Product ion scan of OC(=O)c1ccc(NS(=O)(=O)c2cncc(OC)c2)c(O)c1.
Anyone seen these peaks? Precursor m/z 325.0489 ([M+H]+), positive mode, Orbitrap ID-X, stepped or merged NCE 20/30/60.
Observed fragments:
{"msms": [[52.0306, 23], [79.0413, 39], [80.0492, 54], [109.0520, 1000], [110.0598, 37], [124.0391, 29], [135.0314, 43], [136.0390, 78], [141.0419, 158], [152.0341, 53], [153.0419, 124], [174.0219, 936], [307.0382, 81], [325.0485, 289]]}
